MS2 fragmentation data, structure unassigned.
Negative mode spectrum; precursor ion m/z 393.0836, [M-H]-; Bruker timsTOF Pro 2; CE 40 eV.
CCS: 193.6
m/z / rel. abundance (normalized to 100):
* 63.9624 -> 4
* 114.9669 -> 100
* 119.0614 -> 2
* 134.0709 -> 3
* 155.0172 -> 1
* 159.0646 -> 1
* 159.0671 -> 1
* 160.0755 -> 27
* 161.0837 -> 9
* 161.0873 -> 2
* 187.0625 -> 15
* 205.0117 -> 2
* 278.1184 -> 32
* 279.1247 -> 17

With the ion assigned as [M-H]-, the free molecule has mass 393.0836 + 1.0073 = 394.0909.
Exam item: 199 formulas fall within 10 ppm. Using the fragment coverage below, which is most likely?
C17H16F2N4O3S -0.6 ppm, 100%
C18H20FN2O3PS -1.9 ppm, 100%
C11H17F2N8O2PS +2.0 ppm, 100%
Tied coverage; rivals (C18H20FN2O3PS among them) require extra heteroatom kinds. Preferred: C17H16F2N4O3S, -0.6 ppm, RDBE 11.
Fragment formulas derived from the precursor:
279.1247 C16H15N4O-, loss of CF2O2S
187.0625 C9H7N4O-, loss of C8H8F2O2S
161.0837 C8H9N4-, loss of C9H6F2O3S
114.9669 CHF2O2S-, loss of C16H14N4O
63.9624 O2S-, loss of C17H15F2N4O
Annotation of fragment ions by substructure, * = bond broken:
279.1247 *Cc1ccc(C(=O)Nc2ncnc3[nH]c(C)c(C)c23)cc1
187.0625 *C(=O)Nc1ncnc2[nH]c(C)c(C)c12
161.0837 *Nc1ncnc2[nH]c(C)c(C)c12
114.9669 *S(=O)(=O)C(F)F
Best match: Cc1[nH]c2ncnc(NC(=O)c3ccc(CS(=O)(=O)C(F)F)cc3)c2c1C [C17H16F2N4O3S]
